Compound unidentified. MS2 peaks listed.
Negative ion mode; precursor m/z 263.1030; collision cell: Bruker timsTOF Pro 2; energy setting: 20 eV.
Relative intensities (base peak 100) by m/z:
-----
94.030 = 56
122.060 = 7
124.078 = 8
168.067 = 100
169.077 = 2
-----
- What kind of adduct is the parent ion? [M-H]-
- Elemental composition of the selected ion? C13H15N2O4-
- Identify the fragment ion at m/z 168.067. C8H10NO3-
- Proposed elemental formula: C13H16N2O4
- rdbe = 7
- What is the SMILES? O=C(O)C1CCCN1C(=O)CCn1ccccc1=O
